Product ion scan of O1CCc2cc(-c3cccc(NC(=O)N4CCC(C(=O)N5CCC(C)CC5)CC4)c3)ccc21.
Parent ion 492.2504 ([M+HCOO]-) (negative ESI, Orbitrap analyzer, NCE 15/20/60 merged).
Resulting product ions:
# +++ 30-100%
44.9977 446.2449 [C27H32N3O3-]
# ++ 5-30%
41.9981 [CNO-] 110.0607 [C6H8NO-] 210.0916 [C14H12NO-] 236.0709 [C15H10NO2-]
# + 0-5%
446.1740
